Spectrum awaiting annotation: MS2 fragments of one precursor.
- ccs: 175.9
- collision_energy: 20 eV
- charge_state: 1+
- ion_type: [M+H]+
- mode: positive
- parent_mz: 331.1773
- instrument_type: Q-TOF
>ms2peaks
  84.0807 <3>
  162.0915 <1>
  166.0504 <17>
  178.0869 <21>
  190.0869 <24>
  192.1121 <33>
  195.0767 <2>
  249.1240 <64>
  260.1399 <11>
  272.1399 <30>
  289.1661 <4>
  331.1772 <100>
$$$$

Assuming [M+H]+, what neutral mass results? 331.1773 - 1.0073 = 330.1700 Da.
Considering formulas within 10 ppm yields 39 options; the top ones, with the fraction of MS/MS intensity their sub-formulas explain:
C10H22N10OS +0.4 ppm, 100%
C17H22N4O3 +2.5 ppm, 100%
C12H23ClN8O +5.1 ppm, 100%
C11H23N8O2P +5.6 ppm, 100%
C10H19FN10O2 +7.2 ppm, 100%
Candidate C17H22N4O3 preferred (+2.5 ppm, RDBE 9); candidates such as C10H22N10OS achieve the same coverage only with more heteroatom kinds.
Interpretation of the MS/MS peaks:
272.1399 C15H18N3O2+, loss of C2H5NO
260.1399 C14H18N3O2+, loss of C3H5NO
249.1240 C13H17N2O3+, loss of C4H6N2
192.1121 C10H14N3O+, loss of C7H9NO2
190.0869 C11H12NO2+, loss of C6H11N3O
178.0869 C10H12NO2+, loss of C7H11N3O
166.0504 C8H8NO3+, loss of C9H15N3
Structural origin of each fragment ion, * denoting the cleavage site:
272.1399 *Cc1ccc(C(=O)N2CCCC(n3cc(C)cn3)C2)o1
260.1399 *c1ccc(C(=O)N2CCCC(n3cc(C)cn3)C2)o1
249.1240 *C1CCCN(C(=O)c2ccc(CNC(C)=O)o2)C1
192.1121 *C(=O)N1CCCC(n2cc(C)cn2)C1
Our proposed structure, CC(=O)NCc1ccc(C(=O)N2CCCC(n3cc(C)cn3)C2)o1, matches the formula C17H22N4O3.
Isomers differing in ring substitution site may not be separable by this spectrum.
